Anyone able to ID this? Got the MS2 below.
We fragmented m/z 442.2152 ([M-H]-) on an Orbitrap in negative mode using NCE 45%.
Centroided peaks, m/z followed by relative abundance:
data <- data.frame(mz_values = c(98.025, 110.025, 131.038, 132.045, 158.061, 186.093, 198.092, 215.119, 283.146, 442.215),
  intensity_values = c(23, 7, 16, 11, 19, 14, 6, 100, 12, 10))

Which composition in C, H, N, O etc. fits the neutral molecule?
C27H29N3O3
Connectivity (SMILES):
O=C1Nc2ccccc2C1C1CCN(C(=O)C2CC(=O)N(c3ccc4c(c3)CCC4)C2)CC1
